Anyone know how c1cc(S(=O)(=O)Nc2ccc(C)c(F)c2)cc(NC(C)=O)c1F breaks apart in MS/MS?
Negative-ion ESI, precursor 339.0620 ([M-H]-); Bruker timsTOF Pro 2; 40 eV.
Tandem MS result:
strong (>30%): 131.0378 [C8H5NO-] 124.0570 [C7H7FN-]
medium (5-30%): 319.0567 [C15H12FN2O3S-] 123.0498 255.0949 195.0004 151.0439 240.0702
weak (<5%): 253.0797 212.0755
